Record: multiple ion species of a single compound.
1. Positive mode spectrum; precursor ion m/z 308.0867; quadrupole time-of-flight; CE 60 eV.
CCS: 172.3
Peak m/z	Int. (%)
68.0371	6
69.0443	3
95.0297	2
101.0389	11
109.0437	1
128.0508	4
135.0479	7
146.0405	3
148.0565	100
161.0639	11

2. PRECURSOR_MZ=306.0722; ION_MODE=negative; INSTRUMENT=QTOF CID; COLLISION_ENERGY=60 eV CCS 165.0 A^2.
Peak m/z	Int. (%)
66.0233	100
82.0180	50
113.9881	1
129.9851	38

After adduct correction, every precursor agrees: 307.0794 from 308.0867 as [M+H]+, 307.0795 from 306.0722 as [M-H]-.
- Predicted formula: C14H14FN3O2S
- Fragment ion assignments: from the [M-H]- precursor, 129.9851 C3H2N2O2S-
- Putative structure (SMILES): c1(F)cccc2c1C1(CCC1)CN2S(=O)(=O)c1cn[nH]c1
